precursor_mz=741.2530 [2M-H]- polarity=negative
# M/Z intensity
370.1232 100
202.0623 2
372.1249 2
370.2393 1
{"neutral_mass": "371.1304", "formula": "C19H21N3O3S", "precursor_ion": "C38H41N6O6S2-", "fragments": "370.1232 C19H20N3O3S-", "rdbe": "11", "smiles": "CCn1c(SCc2cc(=O)oc3cc(O)c(CC)cc23)nnc1C1CC1", "name": "4-{[(5-cyclopropyl-4-ethyl-4H-1,2,4-triazol-3-yl)sulfanyl]methyl}-6-ethyl-7-hydroxy-2H-chromen-2-one", "instrument": "Bruker timsTOF Pro 2", "collision_energy": "40 eV", "ccs": "249.3"}
